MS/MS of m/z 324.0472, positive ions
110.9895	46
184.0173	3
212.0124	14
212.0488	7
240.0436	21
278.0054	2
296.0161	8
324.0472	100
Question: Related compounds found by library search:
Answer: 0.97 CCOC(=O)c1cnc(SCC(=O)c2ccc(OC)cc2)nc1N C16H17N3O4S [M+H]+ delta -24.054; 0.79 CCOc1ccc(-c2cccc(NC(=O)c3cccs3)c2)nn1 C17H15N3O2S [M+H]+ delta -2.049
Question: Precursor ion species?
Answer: [M+H]+
Question: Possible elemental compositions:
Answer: C13H13N3O3S2 (+0.3 ppm), C9H10FN3O9 (-0.6 ppm), C11H13ClF2N3O2P (-0.8 ppm); 44 CHNOPSFCl formulas within 5 ppm
Question: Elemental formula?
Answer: C13H13N3O3S2
Question: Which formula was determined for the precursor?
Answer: C13H14N3O3S2+
Question: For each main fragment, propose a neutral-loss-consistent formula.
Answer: 296.0161 C11H10N3O3S2+, 240.0436 C9H10N3O3S+, 212.0488 C8H10N3O2S+, 212.0124 C7H6N3O3S+, 110.9895 C5H3OS+
Question: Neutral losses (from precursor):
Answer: C2H4 (ethylene) to 296.0161
Question: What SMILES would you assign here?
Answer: CCOC(=O)c1cnc(SCC(=O)c2cccs2)nc1N
Question: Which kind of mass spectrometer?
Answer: Orbitrap ID-X
Question: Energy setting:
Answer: NCE 20
